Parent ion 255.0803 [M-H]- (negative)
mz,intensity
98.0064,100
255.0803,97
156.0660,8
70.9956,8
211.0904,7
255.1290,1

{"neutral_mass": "256.0882", "formula": "C11H16N2O3S", "smiles": "Cc1ncsc1C(=O)NC(C(=O)O)C(C)(C)C", "instrument": "Orbitrap ID-X", "collision_energy": "NCE 20"}
